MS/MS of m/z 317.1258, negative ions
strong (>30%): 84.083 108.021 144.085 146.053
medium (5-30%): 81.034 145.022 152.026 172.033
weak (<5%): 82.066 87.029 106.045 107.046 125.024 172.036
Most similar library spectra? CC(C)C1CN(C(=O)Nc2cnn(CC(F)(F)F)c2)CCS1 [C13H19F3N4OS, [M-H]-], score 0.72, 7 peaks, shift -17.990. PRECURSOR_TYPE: [M-H]-. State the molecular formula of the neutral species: C13H20F2N4OS. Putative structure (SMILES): CC(C)C1CN(C(=O)Nc2cnn(CC(F)F)c2)CCS1. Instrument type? Bruker timsTOF Pro 2. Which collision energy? 40 eV. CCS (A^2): 176.2.
